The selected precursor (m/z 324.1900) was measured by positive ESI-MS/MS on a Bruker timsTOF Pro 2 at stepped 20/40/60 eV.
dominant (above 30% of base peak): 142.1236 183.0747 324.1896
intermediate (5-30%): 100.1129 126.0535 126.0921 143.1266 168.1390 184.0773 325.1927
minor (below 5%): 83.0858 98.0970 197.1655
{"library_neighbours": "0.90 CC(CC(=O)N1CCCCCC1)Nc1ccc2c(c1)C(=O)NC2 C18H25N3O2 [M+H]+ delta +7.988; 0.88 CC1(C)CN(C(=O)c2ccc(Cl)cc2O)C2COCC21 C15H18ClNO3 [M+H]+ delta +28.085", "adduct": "[M+H]+", "candidate_formulas": "C14H24F3N3O2 (+2.0 ppm), C12H29N5OS2 (+4.2 ppm), C16H25N3O4 (-5.5 ppm), C16H31ClFNS (-7.0 ppm); 24 CHNOPSFCl formulas within 10 ppm", "formula": "C14H24F3N3O2", "precursor_ion": "C14H25F3N3O2+", "smiles": "CC(CC(=O)N1CCCCCC1)NCC(=O)NCC(F)(F)F"}
